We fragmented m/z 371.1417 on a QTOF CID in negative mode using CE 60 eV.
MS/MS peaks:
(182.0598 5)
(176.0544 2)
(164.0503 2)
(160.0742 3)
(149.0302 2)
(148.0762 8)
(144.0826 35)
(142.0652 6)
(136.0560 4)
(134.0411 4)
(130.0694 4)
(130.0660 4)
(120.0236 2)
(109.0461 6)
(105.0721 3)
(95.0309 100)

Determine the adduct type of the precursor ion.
[M-H]-
Suggest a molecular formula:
C20H21FN2O4
What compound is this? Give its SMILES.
C(C(=O)O)N(Cc1ccc(F)cc1)C(=O)CNC(=O)c1ccc(C)c(C)c1
Name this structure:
2-{2-[(3,4-dimethylphenyl)formamido]-N-[(4-fluorophenyl)methyl]acetamido}acetic acid
